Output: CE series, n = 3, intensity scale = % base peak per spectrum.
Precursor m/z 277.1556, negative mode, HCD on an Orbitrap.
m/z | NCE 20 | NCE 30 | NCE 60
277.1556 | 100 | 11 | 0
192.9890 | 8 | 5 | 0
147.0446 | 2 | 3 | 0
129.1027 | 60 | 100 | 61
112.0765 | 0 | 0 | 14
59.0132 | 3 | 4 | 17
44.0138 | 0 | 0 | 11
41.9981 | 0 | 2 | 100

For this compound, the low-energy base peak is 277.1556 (C15H21N2O3-) and the high-energy base peak is 41.9981 (CNO-).
{"adduct": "[M-H]-", "fragments": "129.1027 C6H13N2O-, 112.0765 C6H10NO-, 59.0132 C2H3O2-, 44.0138 CH2NO-, 41.9981 CNO-", "formula": "C15H22N2O3", "smiles": "CCC(N)(CC)C(=O)NC(CC(=O)O)c1ccccc1"}
